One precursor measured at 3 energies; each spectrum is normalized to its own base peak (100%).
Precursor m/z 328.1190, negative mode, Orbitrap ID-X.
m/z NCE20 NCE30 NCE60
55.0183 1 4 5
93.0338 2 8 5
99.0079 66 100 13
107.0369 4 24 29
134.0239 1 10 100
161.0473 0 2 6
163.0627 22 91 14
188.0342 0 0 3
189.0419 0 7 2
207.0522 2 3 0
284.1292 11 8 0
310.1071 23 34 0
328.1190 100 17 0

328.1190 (C18H18NO5-) is most intense at low collision energy but is overtaken by 134.0239 (C7H4NO2-) at high collision energy.
Q: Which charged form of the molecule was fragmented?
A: [M-H]-
Q: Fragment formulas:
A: 310.1071 C18H16NO4-; 284.1292 C17H18NO3-; 134.0239 C7H4NO2-; 107.0369 C6H5NO-; 99.0079 C4H3O3-
Q: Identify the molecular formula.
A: C18H19NO5
Q: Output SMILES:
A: O=C(O)CCC(=O)Nc1ccc(OCCOc2ccccc2)cc1
Q: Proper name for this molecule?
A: 4-oxo-4-[4-(2-phenoxyethoxy)anilino]butanoic acid
